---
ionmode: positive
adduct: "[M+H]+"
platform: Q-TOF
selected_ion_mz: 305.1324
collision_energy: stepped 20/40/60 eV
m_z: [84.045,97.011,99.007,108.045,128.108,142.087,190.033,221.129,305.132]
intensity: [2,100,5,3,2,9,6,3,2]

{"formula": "C16H20N2O2S", "fragments": "221.129 C12H17N2O2+; 190.033 C10H8NOS+; 142.087 C7H12NO2+; 108.045 C6H6NO+; 97.011 C5H5S+", "smiles": "c1ccsc1Cn1cccc1C(=O)N1CC(C)OC(C)C1"}
